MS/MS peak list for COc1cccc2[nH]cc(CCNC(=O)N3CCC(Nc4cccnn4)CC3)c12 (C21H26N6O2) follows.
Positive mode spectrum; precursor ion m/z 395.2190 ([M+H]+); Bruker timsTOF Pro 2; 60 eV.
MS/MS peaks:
<pre>
82.065 [62] <C5H8N+>
84.081 [282] <C5H10N+>
96.056 [1000] <C4H6N3+>
108.056 [106] <C5H6N3+>
115.055 [80] <C9H7+>
117.071 [104]
122.035 [160]
130.066 [99] <C9H8N+>
131.073 [88] <C9H9N+>
134.072 [297] <C7H8N3+>
143.073 [141] <C10H9N+>
144.081 [173] <C10H10N+>
159.068 [642] <C8H7N4+>
162.103 [93] <C9H12N3+>
174.091 [395] <C11H12NO+>
205.109 [194] <C10H13N4O+>
</pre>
Ion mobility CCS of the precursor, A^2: 183.6
